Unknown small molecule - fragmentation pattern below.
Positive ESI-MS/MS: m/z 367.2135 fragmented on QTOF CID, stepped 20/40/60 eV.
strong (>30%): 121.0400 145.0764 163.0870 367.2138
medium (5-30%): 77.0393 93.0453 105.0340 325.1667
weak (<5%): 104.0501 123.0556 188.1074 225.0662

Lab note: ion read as [M+H]+, so M = 367.2135 - 1.0073 = 366.2062 Da.
My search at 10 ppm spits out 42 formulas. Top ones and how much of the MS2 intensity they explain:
C18H27FN4O3 -1.4 ppm, 92%
C21H26N4O2 +1.8 ppm, 96%
C19H31N2O3P -2.7 ppm, 96%
C20H31ClN2O2 -3.2 ppm, 92%
C14H23FN10O +6.0 ppm, 92%
Parsimony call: C21H26N4O2 (+1.8 ppm, RDBE 11) beats C19H31N2O3P, which covers the fragments equally but needs more heteroatom kinds.
Consistent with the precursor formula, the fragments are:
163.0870 C9H11N2O+, loss of C12H16N2O
145.0764 C9H9N2+, loss of C12H18N2O2
121.0400 C6H5N2O+, loss of C15H22N2O
105.0340 C7H5O+, loss of C14H22N4O; benzoyl
93.0453 C5H5N2+, loss of C16H22N2O2
Candidate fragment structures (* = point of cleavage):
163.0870 *C(=O)c1cccnc1NC(C)C
105.0340 *C(=O)c1ccccc1
93.0453 *Nc1ncccc1*
Result: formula C21H26N4O2, SMILES O=C(NC1CCN(C(=O)c2ccccc2)CC1)c1cccnc1NC(C)C
